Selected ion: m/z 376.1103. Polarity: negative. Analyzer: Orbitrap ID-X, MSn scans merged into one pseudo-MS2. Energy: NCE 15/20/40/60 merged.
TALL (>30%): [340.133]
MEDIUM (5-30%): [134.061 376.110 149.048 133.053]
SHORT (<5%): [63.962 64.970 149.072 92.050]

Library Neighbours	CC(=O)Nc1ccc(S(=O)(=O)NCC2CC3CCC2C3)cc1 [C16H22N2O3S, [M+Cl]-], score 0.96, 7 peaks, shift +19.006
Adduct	[M+Cl]-
Neutral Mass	341.1409
Candidate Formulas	C15H23N3O4S (-0.1 ppm), C18H20ClN5 (+0.5 ppm), C23H19NO2 (-2.0 ppm), C8H20F5N7S (-3.5 ppm), C17H25Cl2N3 (-4.8 ppm); 28 CHNOPSFCl formulas within 5 ppm
Formula	C15H23N3O4S
Fragments	340.133 C15H22N3O4S-; 134.061 C8H8NO-
Smiles	CC(=O)Nc1ccc(S(=O)(=O)NCCCN2CCOCC2)cc1
